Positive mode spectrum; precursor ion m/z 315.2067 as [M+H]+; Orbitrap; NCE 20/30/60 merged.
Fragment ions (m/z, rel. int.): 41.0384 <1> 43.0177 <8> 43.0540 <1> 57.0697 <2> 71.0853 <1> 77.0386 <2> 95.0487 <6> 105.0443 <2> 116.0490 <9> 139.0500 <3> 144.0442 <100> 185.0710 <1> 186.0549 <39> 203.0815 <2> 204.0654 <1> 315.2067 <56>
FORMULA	C19H26N2O2
SMILES	CCCCC(CC)CNC(=O)c1c(-c2ccccc2)noc1C
